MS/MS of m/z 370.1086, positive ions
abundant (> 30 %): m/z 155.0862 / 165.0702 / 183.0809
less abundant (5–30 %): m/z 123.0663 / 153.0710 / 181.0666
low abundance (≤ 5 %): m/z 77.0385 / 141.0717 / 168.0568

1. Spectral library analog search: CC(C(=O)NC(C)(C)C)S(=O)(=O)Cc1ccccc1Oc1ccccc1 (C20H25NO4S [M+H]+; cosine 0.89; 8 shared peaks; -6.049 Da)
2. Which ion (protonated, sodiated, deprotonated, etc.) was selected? [M+Na]+
3. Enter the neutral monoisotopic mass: 347.1191
4. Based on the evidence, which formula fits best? C18H21NO4S
5. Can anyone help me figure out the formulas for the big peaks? 183.0809 C13H11O+, 165.0702 C13H9+, 77.0385 C6H5+
6. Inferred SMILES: O=C(C(C)S(=O)(=O)Cc1ccccc1Oc1ccccc1)N(C)C
7. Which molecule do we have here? N,N-dimethyl-2-[(2-phenoxyphenyl)methanesulfonyl]propanamide
8. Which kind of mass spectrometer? Bruker timsTOF Pro 2
9. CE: 40 eV
10. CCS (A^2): 180.4
